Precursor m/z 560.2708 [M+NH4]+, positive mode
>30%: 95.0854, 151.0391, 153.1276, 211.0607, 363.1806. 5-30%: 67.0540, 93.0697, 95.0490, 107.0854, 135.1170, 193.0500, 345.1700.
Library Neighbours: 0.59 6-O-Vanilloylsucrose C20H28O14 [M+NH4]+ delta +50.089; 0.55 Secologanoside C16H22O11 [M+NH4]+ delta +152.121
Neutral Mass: 542.2363
Candidate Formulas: C23H44ClF4O3PS (-0.7 ppm), C26H38O12 (+1.2 ppm), C16H35F4N8O6P (+3.0 ppm), C25H33F3N4O6 (+3.2 ppm), C20H40ClFN8O2S2 (-3.4 ppm); 199 CHNOPSFCl formulas within 5 ppm
Formula: C26H38O12
Fragments: 363.1806 C20H27O6+, 345.1700 C20H25O5+, 211.0607 C10H11O5+, 193.0500 C10H9O4+, 151.0391 C8H7O3+
Np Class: Terpenoids > Monoterpenoids
Smiles: CC=C1C(OC2OC(CO)C(O)C(O)C2O)OC=C2C(=O)OC3CC(C(C)CO)C(COC(=O)CC21)C3C
Name: Jasminin
Main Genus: Jasminum
Instrument: Orbitrap ID-X
Collision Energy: stepped or merged NCE 15/20/60
